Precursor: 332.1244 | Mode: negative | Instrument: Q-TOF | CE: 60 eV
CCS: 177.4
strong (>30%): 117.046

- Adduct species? [M-H]-
- Anyone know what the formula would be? C17H20FN3OS
- Detected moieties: alcohol; tertiary amine; aniline nitrogen; benzene ring; piperidine; thiazole
- Best-matching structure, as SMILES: OCC12CN(Cc3csc(Nc4ccccc4)n3)CC(F)(C1)C2
- Which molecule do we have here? (5-fluoro-3-{[2-(phenylamino)-1,3-thiazol-4-yl]methyl}-3-azabicyclo[3.1.1]heptan-1-yl)methanol
